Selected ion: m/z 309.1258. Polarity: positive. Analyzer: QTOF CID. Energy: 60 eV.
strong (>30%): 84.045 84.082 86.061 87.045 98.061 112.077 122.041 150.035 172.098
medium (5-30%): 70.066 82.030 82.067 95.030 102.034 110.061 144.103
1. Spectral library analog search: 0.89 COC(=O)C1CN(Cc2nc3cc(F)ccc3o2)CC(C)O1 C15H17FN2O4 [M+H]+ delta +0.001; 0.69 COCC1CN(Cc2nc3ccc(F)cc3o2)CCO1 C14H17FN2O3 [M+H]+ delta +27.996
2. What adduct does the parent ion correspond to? [M+H]+
3. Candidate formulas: C15H17FN2O4 (+4.2 ppm), C15H18ClFN4 (-6.1 ppm), C20H17FO2 (-8.9 ppm); 44 CHNOPSFCl formulas within 10 ppm
4. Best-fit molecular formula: C15H17FN2O4
5. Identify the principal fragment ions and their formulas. 150.035 C8H5FNO+; 122.041 C7H5FN+; 112.077 C6H10NO+; 98.061 C5H8NO+; 84.082 C5H10N+
6. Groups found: ester, methoxy, tertiary amine, benzene ring, morpholine, aryl fluoride
7. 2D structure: COC(=O)C1CN(Cc2nc3ccc(F)cc3o2)CC(C)O1
8. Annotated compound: methyl (6R)-4-[(6-fluoro-1,3-benzoxazol-2-yl)methyl]-6-methylmorpholine-2-carboxylate
